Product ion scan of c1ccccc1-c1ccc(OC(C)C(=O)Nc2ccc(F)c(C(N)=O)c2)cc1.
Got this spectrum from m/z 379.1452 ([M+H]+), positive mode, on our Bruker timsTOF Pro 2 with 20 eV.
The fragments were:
197.0964	999
155.0620	747
379.1454	243
181.0775	202
362.1190	197
170.0728	150
209.0725	133
210.0791	67
166.0662	49
192.0459	41
169.1013	31
225.0912	26
